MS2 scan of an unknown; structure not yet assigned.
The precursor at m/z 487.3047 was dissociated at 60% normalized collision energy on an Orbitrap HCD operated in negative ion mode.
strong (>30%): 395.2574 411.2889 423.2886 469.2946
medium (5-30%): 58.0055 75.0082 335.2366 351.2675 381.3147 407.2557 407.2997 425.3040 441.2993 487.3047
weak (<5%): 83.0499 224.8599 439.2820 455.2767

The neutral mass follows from [M-H]- as 487.3047 + 1.0073 = 488.3120 Da.
Even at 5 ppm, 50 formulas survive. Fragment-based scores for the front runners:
C19H42F2N6O6 -2.9 ppm, 96%
C16H45N10O3PS -3.0 ppm, 89%
C29H44O6 -3.7 ppm, 94%
Tie-break: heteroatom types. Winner C29H44O6 (-3.7 ppm, RDBE 8); runner-up C19H42F2N6O6 needs more element kinds.
Assign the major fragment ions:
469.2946 C29H41O5-, loss of water (H2O)
441.2993 C28H41O4-, loss of formic acid (or H2O + CO) (CH2O2)
423.2886 C28H39O3-, loss of CH4O3
411.2889 C27H39O3-, loss of C2H4O3
395.2574 C26H35O3-, loss of C3H8O3
381.3147 C27H41O-, loss of C2H2O5
351.2675 C25H35O-, loss of C4H8O5
Identification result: Polygalic acid (C29H44O6) with SMILES CC1(C)CCC2(C(=O)O)CCC3=C(CCC4C3(C)CCC3C4(C)CC(O)C(O)C3(C)C(=O)O)C2C1.
Compound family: Steroids and steroid derivatives / Hydroxysteroids
Where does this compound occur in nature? Bellis perennis
